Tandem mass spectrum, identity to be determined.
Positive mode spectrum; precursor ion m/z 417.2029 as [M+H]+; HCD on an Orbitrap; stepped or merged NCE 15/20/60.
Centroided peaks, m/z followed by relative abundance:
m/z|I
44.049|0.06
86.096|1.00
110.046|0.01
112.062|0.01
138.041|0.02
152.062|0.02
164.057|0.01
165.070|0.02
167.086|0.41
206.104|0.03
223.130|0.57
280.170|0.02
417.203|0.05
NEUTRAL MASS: 416.1961
FORMULA: C23H24N6O2
SMILES: CC(C)CC(NC(=O)Cc1ccc(-c2ccccc2)cc1)c1nc(-c2ncn[nH]2)no1
